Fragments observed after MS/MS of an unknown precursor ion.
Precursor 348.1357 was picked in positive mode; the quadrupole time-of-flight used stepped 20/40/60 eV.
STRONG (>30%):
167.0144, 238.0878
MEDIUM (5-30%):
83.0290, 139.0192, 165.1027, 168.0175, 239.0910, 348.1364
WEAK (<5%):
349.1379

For [M+H]+ the neutral molecule weighs 348.1357 - 1.0073 = 347.1284.
Elemental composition C17H18FN3O4 (+0.8 ppm, RDBE 10), picked from 74 formulas within 10 ppm.
Here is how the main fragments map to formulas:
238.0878 C12H13FNO3+, loss of C5H6N2O
167.0144 C8H4FO3+, loss of C9H15N3O
165.1027 C9H13N2O+, loss of C8H6FNO3
139.0192 C7H4FO2+, loss of C10H15N3O2
Solution: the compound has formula C17H18FN3O4 and SMILES CC(C)C(NC(=O)c1ccc(C(=O)O)cc1F)c1nc(C2CC2)no1.
